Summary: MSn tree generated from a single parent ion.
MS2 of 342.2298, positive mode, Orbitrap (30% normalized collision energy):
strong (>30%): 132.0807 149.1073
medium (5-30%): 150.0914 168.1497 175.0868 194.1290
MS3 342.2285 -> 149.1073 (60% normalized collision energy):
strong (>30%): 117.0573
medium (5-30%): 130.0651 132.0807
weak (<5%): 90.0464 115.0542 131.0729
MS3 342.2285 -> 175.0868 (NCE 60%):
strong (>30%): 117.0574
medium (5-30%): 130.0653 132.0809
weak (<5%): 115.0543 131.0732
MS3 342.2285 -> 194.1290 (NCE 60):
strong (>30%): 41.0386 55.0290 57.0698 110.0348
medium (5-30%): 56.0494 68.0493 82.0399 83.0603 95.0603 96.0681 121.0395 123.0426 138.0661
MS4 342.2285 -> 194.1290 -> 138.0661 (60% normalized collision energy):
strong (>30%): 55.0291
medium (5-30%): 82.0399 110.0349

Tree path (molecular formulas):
C19H28N5O+ -(C10H15N3O)-> C9H13N2+
C19H28N5O+ -(C9H17N3)-> C10H11N2O+
C19H28N5O+ -(C9H12N2)-> C10H16N3O+ -(C4H8)-> C6H8N3O+
1. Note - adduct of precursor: [M+H]+
2. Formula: C19H27N5O
3. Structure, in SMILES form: CCc1c(NC(=O)NC2CCCc3cccnc32)cnn1CC(C)C
